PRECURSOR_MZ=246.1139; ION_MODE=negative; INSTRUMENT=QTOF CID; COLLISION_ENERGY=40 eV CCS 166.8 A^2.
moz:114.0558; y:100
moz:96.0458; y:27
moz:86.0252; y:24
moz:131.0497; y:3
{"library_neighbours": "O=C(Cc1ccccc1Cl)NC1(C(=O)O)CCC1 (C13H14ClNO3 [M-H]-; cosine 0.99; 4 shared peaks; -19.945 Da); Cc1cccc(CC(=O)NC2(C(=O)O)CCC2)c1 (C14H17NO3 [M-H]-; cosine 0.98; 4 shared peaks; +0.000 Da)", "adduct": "[M-H]-", "formula": "C14H17NO3", "fragments": "131.0497 C9H7O-; 114.0558 C5H8NO2-; 96.0458 C5H6NO-; 86.0252 C3H4NO2-", "smiles": "C1(NC(=O)Cc2ccc(C)cc2)(C(=O)O)CCC1"}
